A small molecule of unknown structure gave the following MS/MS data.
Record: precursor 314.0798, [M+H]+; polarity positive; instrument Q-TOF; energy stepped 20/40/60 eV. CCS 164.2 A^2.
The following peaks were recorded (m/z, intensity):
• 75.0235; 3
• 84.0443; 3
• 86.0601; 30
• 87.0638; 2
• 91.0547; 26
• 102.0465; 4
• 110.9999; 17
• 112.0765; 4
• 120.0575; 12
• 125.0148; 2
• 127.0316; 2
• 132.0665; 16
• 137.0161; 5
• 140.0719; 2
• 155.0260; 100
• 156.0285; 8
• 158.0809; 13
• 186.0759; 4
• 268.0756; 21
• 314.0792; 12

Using [M+H]+, the arithmetic 314.0798 - 1.0073 gives 313.0725 Da for M.
Formula: C14H16ClNO5, +2.6 ppm, RDBE 7 (one of 58 candidates at 10 ppm).
Taking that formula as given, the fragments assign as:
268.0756 C13H15ClNO3+, loss of formic acid (or H2O + CO) (CH2O2)
158.0809 C7H12NO3+, loss of C7H5ClO2
155.0260 C8H8ClO+, loss of C6H9NO4
132.0665 C5H10NO3+, loss of C9H7ClO2
110.9999 C6H4Cl+, loss of C8H13NO5
91.0547 C7H7+, loss of C7H10ClNO5
86.0601 C4H8NO+, loss of C10H9ClO4
Pieces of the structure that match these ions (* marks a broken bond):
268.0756 *C1COCCN1C(=O)C(C)Oc1ccccc1Cl
158.0809 *OC(C)C(=O)N1CCOCC1*
155.0260 *C(C)Oc1ccccc1Cl
132.0665 *N1CCOCC1C(=O)O
Identified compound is 4-[2-(2-chlorophenoxy)propanoyl]morpholine-3-carboxylic acid; C14H16ClNO5; CC(Oc1ccccc1Cl)C(=O)N1CCOCC1C(=O)O
